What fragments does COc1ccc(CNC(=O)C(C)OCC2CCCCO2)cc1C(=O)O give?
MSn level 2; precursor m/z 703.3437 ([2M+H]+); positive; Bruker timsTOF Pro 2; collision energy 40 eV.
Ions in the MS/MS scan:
mz: 334.167, int: 127
mz: 254.101, int: 46
mz: 236.082, int: 45
mz: 165.055, int: 999
mz: 149.060, int: 54
Collision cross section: 260.7
